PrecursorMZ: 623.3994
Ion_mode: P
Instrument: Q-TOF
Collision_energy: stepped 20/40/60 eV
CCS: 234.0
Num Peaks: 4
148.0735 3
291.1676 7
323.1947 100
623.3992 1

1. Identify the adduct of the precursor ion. [2M+Na]+
2. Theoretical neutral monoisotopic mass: 300.2049
3. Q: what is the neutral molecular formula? C15H28N2O4
4. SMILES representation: CCC(CC)(CNC(=O)N1CCC(C)C(C(=O)O)C1)OC
